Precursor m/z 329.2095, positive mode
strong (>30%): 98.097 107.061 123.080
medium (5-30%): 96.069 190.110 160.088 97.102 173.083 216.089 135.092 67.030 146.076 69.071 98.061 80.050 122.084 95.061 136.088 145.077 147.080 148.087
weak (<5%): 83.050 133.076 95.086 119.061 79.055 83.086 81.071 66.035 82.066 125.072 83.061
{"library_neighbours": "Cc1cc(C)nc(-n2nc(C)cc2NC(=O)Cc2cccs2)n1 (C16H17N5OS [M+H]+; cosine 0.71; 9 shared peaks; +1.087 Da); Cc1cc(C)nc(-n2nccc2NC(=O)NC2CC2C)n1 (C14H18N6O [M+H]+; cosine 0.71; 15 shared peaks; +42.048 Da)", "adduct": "[M+H]+", "candidate_formulas": "C16H28F4O2 (-1.0 ppm), C16H29ClN4O (-2.3 ppm), C17H24N6O (+3.2 ppm), C17H32N2S2 (+4.7 ppm); 24 CHNOPSFCl formulas within 10 ppm", "formula": "C17H24N6O", "smiles": "Cc1cc(C)nc(-n2nccc2NC(=O)N2CC(C)CC2(C)C)n1", "instrument": "Bruker timsTOF Pro 2", "collision_energy": "60 eV", "ccs": "181.1"}
